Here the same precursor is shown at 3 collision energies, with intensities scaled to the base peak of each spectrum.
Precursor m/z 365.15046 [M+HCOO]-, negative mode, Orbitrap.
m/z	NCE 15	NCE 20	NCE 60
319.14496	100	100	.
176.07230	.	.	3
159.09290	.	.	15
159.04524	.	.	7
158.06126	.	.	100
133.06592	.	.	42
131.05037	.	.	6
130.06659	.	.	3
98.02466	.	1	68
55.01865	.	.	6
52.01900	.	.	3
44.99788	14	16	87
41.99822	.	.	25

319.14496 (C20H19N2O2-) dominates at low energy and 158.06126 (C10H8NO-) at high energy.
FORMULA	C20H20N2O2
SMILES	O=C(CCC(=O)c1ccccc1)NCCc1c[nH]c2ccccc12
